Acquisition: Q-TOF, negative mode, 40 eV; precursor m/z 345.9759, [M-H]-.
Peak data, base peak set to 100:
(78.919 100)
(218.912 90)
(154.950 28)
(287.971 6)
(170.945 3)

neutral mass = 346.9827
precursor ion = C12H13BrNO4S-
fragments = 287.971 C10H11BrNO2S-; 218.912 C6H4BrO2S-; 154.950 C6H4Br-; 78.919 Br-
diagnostic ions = 78.919 = bromide
formula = C12H14BrNO4S
rdbe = 6
groups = carboxylic acid; sulfonamide; benzene ring; aryl bromide
smiles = O=C(O)CN(CC1CC1)S(=O)(=O)c1cccc(Br)c1
